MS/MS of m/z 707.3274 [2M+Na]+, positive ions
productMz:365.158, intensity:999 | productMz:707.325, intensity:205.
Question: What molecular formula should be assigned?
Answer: C18H22N4O3
Question: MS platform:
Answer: Bruker timsTOF Pro 2
Question: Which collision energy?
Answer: 20 eV
Question: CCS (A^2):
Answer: 253.8
